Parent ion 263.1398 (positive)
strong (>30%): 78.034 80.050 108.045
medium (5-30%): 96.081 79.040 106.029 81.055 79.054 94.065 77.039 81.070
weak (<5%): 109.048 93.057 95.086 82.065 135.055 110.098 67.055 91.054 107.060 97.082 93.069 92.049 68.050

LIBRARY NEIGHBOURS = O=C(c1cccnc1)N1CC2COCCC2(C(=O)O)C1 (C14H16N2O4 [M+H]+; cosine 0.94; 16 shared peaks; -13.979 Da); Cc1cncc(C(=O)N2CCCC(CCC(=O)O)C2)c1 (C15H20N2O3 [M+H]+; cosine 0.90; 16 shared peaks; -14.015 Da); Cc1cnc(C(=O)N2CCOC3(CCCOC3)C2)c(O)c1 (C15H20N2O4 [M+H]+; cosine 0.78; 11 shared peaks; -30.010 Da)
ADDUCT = [M+H]+
NEUTRAL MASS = 262.1317
CANDIDATE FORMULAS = C14H18N2O3 (+3.0 ppm), C9H19ClN6O (+6.2 ppm), C14H21ClF2 (+9.7 ppm), C11H22N2O3S (-9.9 ppm); 14 CHNOPSFCl formulas within 10 ppm
FORMULA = C14H18N2O3
FRAGMENTS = 108.045 C6H6NO+; 106.029 C6H4NO+; 96.081 C6H10N+; 94.065 C6H8N+; 80.050 C5H6N+; 79.054 C6H7+; 78.034 C5H4N+; 77.039 C6H5+
SMILES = C(=O)(O)CCC1CCCN(C(=O)c2cccnc2)C1
INSTRUMENT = Bruker timsTOF Pro 2
COLLISION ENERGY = 60 eV
CCS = 158.4
